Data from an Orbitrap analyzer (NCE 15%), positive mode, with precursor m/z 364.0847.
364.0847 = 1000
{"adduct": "[M+H]+", "neutral_mass": "363.0775", "candidate_formulas": "C20H14ClN3O2 (-0.1 ppm), C8H17ClF2N7O3P (-3.5 ppm), C9H16ClF2N5O6 (+4.7 ppm); 54 CHNOPSFCl formulas within 5 ppm", "formula": "C20H14ClN3O2"}
